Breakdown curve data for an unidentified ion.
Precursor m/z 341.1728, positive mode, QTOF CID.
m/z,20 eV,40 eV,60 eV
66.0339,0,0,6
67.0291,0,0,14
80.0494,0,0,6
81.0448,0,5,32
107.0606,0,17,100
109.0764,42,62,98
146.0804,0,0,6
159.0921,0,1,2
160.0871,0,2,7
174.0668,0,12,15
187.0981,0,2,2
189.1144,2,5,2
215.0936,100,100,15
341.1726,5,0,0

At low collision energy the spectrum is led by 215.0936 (C11H11N4O+); at high energy, 107.0606 (C6H7N2+) takes over.
1. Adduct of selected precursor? [M+H]+
2. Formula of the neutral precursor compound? C17H20N6O2
3. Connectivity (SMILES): Cc1cc(C)nc(-n2cc(C(=O)OCCCn3cccn3)c(C)n2)n1
